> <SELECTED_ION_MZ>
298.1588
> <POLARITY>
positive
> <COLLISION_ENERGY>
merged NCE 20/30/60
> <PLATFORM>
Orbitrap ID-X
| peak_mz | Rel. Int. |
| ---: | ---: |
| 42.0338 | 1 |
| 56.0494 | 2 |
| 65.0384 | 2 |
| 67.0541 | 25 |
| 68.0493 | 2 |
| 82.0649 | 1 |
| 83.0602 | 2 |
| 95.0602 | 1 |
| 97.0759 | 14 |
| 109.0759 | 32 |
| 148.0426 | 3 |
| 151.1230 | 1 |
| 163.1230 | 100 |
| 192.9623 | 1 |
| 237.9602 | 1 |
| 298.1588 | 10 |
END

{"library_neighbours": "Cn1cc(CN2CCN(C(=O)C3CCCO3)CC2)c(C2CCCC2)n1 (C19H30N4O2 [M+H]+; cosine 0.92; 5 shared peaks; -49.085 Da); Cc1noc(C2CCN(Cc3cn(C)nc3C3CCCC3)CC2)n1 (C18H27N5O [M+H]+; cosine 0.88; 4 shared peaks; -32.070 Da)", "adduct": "[M+H]+", "candidate_formulas": "C14H20F5N (-0.2 ppm), C14H23N3O2S (+1.4 ppm), C11H24FN3O3S (-2.4 ppm), C9H18F3N7O (-3.3 ppm), C13H28ClNO2S (-4.7 ppm); 12 CHNOPSFCl formulas within 5 ppm", "formula": "C14H23N3O2S", "precursor_ion": "C14H24N3O2S+", "fragments": "163.1230 C10H15N2+; 109.0759 C6H9N2+; 97.0759 C5H9N2+; 67.0541 C5H7+", "smiles": "C1CN(Cc2cn(C)nc2C2CCCC2)CCS1(=O)=O"}
